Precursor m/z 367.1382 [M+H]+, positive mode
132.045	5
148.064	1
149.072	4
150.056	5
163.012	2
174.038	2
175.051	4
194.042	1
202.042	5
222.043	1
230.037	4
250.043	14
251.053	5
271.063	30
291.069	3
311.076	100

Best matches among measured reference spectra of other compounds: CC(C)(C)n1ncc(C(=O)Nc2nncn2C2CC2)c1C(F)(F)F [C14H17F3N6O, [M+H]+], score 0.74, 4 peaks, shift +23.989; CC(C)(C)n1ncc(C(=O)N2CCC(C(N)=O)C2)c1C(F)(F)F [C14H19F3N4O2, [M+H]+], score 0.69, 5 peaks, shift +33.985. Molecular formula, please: C17H17F3N4O2. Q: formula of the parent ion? C17H18F3N4O2+. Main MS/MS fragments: 311.076 C13H10F3N4O2+, 271.063 C13H8FN4O2+, 251.053 C11H6F3N4+. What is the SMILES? Cc1nc2cc(NC(=O)c3cnn(C(C)(C)C)c3C(F)(F)F)ccc2o1. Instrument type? Bruker timsTOF Pro 2. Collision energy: 40 eV. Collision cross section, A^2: 189.8.
